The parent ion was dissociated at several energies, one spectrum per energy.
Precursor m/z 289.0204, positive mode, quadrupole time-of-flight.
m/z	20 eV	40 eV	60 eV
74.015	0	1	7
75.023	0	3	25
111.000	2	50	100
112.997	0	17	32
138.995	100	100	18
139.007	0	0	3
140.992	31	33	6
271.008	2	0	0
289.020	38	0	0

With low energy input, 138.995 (C7H4ClO+) is the prominent product ion; with high energy input, 111.000 (C6H4Cl+) is.
Adduct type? [M+H]+
What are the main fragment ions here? 138.995 C7H4ClO+; 111.000 C6H4Cl+; 75.023 C6H3+
Suggest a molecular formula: C14H9ClN2OS
Give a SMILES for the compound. O=C(Nc1nc2ccccc2s1)c1ccc(Cl)cc1
Known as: N-(1,3-benzothiazol-2-yl)-4-chlorobenzamide
